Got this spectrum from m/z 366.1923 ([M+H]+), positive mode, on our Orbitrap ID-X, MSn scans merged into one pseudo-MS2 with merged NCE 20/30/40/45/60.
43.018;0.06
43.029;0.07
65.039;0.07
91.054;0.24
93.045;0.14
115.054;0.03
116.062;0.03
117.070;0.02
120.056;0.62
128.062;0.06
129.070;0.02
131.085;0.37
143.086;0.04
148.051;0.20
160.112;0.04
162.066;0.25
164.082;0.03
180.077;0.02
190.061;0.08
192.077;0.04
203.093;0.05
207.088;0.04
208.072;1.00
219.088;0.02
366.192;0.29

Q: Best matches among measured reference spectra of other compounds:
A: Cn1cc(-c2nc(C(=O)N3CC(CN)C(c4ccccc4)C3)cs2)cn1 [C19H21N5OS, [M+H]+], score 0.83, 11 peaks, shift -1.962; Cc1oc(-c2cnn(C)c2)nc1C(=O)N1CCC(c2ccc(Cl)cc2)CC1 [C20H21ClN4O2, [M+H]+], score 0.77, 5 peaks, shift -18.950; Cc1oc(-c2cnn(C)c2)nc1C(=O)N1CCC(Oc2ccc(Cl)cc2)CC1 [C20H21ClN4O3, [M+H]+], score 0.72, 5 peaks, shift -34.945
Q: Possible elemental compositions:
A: C20H23N5O2 (-0.4 ppm), C12H27N7O4S (+1.4 ppm), C14H28ClF4N3O (-1.9 ppm), C18H28N3O3P (-4.9 ppm); 20 CHNOPSFCl formulas within 5 ppm
Q: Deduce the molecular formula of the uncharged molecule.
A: C20H23N5O2
Q: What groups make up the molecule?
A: amide, primary amine, benzene ring, pyrrolidine, pyrazole
Q: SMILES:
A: Cc1oc(-c2cnn(C)c2)nc1C(=O)N1CC(CN)C(c2ccccc2)C1
